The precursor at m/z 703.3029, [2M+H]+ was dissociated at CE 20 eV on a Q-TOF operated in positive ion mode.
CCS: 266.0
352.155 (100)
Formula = C18H22FNO5
